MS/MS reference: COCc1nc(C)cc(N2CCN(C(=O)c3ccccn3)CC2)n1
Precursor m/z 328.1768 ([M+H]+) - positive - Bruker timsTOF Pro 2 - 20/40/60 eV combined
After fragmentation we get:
strong (>30%): 328.177 [C17H22N5O2+]
medium (5-30%): 78.034 [C5H4N+] 106.029 [C6H4NO+] 145.077 [C9H9N2+] 148.087 [C8H10N3+] 149.071 [C8H9N2O+] 175.088 [C10H11N2O+] 180.113 [C9H14N3O+]
CCS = 183.5
